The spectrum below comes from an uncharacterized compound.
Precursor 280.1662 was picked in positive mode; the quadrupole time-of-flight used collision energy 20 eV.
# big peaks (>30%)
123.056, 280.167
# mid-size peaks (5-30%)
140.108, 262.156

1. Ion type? [M+H]+
2. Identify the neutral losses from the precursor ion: H2O (water) to 262.156
3. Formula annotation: C14H21N3O3
4. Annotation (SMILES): Cc1cc(C(=O)N2CCCCC2CCC(=O)O)nn1C
